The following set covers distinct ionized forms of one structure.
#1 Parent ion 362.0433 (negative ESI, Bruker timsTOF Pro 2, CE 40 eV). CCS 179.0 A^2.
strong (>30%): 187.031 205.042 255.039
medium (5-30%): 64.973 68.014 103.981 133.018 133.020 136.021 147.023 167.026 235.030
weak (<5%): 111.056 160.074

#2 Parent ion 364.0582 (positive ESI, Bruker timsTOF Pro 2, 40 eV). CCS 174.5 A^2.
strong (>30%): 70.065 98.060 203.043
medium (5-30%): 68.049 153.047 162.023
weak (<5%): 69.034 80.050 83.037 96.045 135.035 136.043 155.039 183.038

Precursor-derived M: 363.0506 from 362.0433 as [M-H]-; 363.0509 from 364.0582 as [M+H]+.
FORMULA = C13H12F3N3O4S
FRAGMENTS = from the [M+H]+ precursor, 203.043 C8H6F3N2O+, 135.035 C7H4FN2+, 70.065 C4H8N+, 68.049 C4H6N+
SMILES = CN1CCC(c2nc(-c3cc(OC(F)F)ccc3F)no2)S1(=O)=O
